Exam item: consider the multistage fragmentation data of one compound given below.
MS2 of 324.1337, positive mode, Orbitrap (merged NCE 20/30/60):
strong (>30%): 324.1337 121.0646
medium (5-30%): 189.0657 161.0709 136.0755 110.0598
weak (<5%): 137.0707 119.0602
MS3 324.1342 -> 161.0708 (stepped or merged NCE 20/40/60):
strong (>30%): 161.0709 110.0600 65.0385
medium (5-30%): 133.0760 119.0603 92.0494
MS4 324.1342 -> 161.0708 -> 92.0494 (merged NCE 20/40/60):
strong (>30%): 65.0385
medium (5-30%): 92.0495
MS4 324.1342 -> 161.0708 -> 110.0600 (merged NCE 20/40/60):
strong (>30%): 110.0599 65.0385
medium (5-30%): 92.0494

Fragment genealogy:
C18H18N3O3+ -(C9H9NO2)-> C9H9N2O+ -(C3H3NO)-> C6H6N+
C18H18N3O3+ -(C9H9NO2)-> C9H9N2O+ -(C3HN)-> C6H8NO+
ADDUCT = [M+H]+
FORMULA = C18H17N3O3
SMILES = c1(C)ccc2ncc(C(=O)NCc3ccc(OC)cc3)c(=O)n2c1
